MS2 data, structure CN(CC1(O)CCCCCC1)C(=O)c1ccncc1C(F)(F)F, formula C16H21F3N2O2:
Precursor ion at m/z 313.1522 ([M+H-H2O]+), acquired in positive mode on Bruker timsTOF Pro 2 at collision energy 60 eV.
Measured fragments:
67.0552:2[C5H7+] 77.0390:3 79.0550:9 81.0705:9[C6H9+] 96.0253:6 103.0297:3 109.1023:6[C8H13+] 110.0406:4[C6H5FN+] 117.0455:5 119.0114:16 126.0159:14 131.0246:4[C7H3N2O+] 137.0515:7 146.0223:100[C6H3F3N+] 148.0385:4[C6H5F3N+] 165.0469:23[C8H6FN2O+] 174.0178:15[C7H3F3NO+]
CCS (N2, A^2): 165.1
